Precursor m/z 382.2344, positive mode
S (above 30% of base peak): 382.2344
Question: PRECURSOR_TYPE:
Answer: [M+H]+
Question: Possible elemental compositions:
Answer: C20H27N7O (-1.5 ppm), C17H36NO6P (-2.4 ppm), C14H32ClN7O3 (+4.2 ppm); 19 CHNOPSFCl formulas within 5 ppm
Question: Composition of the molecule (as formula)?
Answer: C20H27N7O
Question: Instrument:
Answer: Orbitrap ID-X
Question: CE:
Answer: 15% (normalized)
